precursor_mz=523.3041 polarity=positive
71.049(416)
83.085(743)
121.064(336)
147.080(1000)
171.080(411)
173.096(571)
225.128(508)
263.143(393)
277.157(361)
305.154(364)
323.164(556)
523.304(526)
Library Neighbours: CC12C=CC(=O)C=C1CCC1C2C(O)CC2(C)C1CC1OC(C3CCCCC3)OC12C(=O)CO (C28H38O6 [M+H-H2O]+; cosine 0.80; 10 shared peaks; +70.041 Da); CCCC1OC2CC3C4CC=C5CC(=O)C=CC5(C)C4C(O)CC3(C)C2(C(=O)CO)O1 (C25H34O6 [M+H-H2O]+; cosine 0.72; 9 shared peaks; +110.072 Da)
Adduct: [M+H-H2O]+
Formula: C32H44O7
Class: Lipids and lipid-like molecules > Steroids and steroid derivatives > Pregnane steroids
Name: Ciclesonide
Smiles: CC12CC(O)C3C(CCC4=CC(=O)C=CC43C)C1CC1OC(C3CCCCC3)OC12C(=O)COC(=O)C(C)C
Instrument: Orbitrap ID-X
Collision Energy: stepped or merged NCE 20/30/60
